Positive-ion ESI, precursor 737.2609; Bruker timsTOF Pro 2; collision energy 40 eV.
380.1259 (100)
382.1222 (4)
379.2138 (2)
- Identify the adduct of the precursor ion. [2M+Na]+
- Monoisotopic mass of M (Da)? 357.1356
- Formula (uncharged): C18H20ClN5O
